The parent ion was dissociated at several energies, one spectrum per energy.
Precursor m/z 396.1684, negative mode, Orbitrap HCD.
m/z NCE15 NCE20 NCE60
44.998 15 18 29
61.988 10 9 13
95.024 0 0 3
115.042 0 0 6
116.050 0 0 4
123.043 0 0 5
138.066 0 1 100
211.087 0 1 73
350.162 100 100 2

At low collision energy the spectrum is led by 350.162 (C19H20N5O2-); at high energy, 138.066 (C6H8N3O-) takes over.
Adduct	[M+HCOO]-
Fragments	350.162 C19H20N5O2-, 211.087 C13H11N2O-, 138.066 C6H8N3O-
Formula	C19H21N5O2
Smiles	CN(C)c1cncc(OC2CCN(C(=O)c3ccc4[nH]ccc4c3)C2)n1
